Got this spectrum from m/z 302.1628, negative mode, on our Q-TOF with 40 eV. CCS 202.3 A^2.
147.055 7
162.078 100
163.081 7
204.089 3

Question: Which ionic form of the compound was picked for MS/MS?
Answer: [M-H]-
Question: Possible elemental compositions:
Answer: C15H21N5O2 (+1.8 ppm), C13H26N3O3P (-3.6 ppm), C9H23F2N5O4 (-5.7 ppm), C10H21F4N5O (+6.1 ppm), C13H20F3N5 (+9.9 ppm); 14 CHNOPSFCl formulas within 10 ppm
Question: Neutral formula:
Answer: C15H21N5O2
Question: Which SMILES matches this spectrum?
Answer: Cn1ccnc1-c1cc(NC(=O)CC2(O)CCCCC2)[nH]n1
